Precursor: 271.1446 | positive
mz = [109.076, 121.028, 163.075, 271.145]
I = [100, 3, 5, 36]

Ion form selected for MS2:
[M+H]+
Anyone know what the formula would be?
C16H18N2O2
Exercise: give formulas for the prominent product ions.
163.075 C10H11O2+; 109.076 C6H9N2+
Interpret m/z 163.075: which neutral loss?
C6H8N2
Assign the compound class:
Organooxygen compounds / Carbonyl compounds
Structural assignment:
c1ncc(CCCOc2ccc(C(=O)C3CC3)cc2)[nH]1
What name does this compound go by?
ciproxifan
Instrument:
Orbitrap ID-X
Collision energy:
NCE 20%
